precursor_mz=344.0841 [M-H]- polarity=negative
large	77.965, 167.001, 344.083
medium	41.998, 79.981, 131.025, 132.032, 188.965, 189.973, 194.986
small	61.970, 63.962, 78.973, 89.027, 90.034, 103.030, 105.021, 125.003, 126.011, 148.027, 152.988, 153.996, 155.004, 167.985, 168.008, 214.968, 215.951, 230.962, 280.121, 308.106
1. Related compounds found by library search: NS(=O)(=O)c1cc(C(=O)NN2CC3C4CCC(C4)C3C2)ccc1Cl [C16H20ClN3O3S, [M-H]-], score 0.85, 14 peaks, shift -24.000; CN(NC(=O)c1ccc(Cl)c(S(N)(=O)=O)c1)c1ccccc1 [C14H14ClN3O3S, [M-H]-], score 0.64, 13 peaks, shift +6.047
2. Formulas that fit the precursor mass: C14H20ClN3O3S (0.0 ppm), C15H13ClFN7 (+2.5 ppm), C11H18ClF6NO2 (-4.8 ppm); 44 CHNOPSFCl formulas within 5 ppm
3. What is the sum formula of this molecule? C14H20ClN3O3S
4. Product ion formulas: 189.973 C6H5ClNO2S-; 167.001 C7H4ClN2O-; 131.025 C7H3N2O-; 126.011 C6H5ClN-; 79.981 H2NO2S-; 78.973 HNO2S-; 77.965 NO2S-; 41.998 CNO-
5. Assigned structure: CC1CCCC(C)N1NC(=O)c1ccc(Cl)c(S(N)(=O)=O)c1
6. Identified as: clopamide
7. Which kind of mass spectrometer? Orbitrap ID-X, MSn scans merged into one pseudo-MS2
8. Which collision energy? stepped or merged NCE 20/40/45/60
